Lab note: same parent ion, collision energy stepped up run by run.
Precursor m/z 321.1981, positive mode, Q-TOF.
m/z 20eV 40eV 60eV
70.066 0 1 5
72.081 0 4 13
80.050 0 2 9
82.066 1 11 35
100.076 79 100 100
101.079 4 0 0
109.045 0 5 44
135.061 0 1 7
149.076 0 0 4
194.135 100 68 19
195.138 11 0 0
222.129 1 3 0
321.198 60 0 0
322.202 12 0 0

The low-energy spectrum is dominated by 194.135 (C12H17FN+), the high-energy spectrum by 100.076 (C5H10NO+).
1. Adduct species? [M+H]+
2. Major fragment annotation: 194.135 C12H17FN+; 109.045 C7H6F+; 100.076 C5H10NO+; 82.066 C5H8N+; 72.081 C4H10N+
3. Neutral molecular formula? C18H25FN2O2
4. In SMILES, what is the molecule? C1COC(C)C(C(=O)N2CCC(Cc3ccccc3F)CC2)N1
